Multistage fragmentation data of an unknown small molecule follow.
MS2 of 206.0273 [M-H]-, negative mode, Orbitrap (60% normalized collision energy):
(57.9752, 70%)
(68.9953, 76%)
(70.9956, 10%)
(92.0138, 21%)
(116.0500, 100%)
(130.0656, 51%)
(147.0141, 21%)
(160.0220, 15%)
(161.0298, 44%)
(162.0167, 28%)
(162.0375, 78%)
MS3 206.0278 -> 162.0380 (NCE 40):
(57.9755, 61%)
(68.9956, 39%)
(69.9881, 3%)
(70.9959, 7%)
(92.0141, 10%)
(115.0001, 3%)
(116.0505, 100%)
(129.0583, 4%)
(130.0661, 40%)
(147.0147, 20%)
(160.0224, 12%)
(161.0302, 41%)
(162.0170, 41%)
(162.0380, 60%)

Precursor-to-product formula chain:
C10H8NO2S- -(CO2)-> C9H8NS-
Q: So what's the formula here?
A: C10H9NO2S
Q: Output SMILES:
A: Cc1ccc2c(C)c(C(=O)O)sc2n1
